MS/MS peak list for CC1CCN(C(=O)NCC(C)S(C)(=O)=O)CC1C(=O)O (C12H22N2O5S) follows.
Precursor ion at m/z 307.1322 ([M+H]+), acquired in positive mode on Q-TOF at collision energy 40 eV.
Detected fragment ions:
peak_list <- data.frame(Mz = c(74.0244, 81.0011, 81.0704, 82.0655, 98.0972, 108.0812, 124.0759, 126.0923, 138.0592, 142.0871, 144.1025, 209.1301),
  rel = c(3, 3, 5, 2, 100, 6, 2, 14, 19, 72, 6, 4),
  label = c(NA, "CH5O2S+", "C6H9+", "C5H8N+", "C6H12N+", "C7H10N+", "C7H10NO+", "C7H12NO+", "C4H12NO2S+", "C7H12NO2+", "C7H14NO2+", "C11H17N2O2+"))
